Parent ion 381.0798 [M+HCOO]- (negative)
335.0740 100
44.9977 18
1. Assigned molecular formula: C15H17ClN4OS
2. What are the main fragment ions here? 335.0740 C15H16ClN4OS-
3. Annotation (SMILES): Cc1nnc(N2CC(NC(=O)CCc3cccc(Cl)c3)C2)s1
4. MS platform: Orbitrap ID-X
5. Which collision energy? NCE 15
